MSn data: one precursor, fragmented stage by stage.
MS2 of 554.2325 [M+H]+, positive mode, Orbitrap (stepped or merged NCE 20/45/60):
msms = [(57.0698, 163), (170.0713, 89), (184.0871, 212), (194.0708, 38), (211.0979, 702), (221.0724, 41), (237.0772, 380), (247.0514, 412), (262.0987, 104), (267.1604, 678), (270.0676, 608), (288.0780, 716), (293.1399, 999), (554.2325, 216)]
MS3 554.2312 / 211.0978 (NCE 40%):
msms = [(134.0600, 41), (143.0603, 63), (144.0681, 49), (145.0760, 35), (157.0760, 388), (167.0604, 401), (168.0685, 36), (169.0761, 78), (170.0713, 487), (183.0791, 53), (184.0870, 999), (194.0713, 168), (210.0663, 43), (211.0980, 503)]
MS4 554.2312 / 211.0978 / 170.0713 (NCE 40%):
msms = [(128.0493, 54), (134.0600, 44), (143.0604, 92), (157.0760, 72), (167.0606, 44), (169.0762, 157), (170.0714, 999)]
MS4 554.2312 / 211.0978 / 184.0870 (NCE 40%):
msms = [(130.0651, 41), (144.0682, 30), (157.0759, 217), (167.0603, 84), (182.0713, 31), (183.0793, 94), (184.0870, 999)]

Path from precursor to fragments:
C30H29FN7O3+, minus C18H18FN3O3 gives C12H11N4+, minus C2H3N gives C10H8N3+
C30H29FN7O3+, minus C18H18FN3O3 gives C12H11N4+, minus CHN gives C11H10N3+
1. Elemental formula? C30H28FN7O3
2. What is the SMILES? CNC(=O)c1cc(Oc2ccc(NC(=O)Nc3cc(C(C)(C)C)nn3-c3ccc4ncccc4c3)c(F)c2)ccn1
3. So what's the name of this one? Rebastinib
